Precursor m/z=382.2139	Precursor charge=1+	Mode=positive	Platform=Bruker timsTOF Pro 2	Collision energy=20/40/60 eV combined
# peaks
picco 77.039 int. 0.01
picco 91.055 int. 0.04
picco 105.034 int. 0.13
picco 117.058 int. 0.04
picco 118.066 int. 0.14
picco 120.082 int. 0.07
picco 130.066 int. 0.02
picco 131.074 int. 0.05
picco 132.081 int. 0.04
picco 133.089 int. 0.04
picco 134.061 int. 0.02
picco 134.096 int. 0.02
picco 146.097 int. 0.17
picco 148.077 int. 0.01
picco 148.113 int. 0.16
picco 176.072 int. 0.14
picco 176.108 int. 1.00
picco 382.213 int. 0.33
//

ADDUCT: [M+H]+
NEUTRAL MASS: 381.2052
PRECURSOR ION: C22H28N3O3+
FRAGMENTS: 176.108 C11H14NO+; 176.072 C10H10NO2+; 148.113 C10H14N+; 146.097 C10H12N+; 131.074 C9H9N+; 120.082 C8H10N+; 118.066 C8H8N+; 105.034 C7H5O+
DIAGNOSTIC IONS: 105.034 = benzoyl, 91.055 = benzyl/tropylium
FORMULA: C22H27N3O3
RDBE: 11
GROUPS: amide, aniline nitrogen, benzene ring, morpholine
SMILES: CN(Cc1ccccc1N1CCOCC1)C(=O)CCNC(=O)c1ccccc1
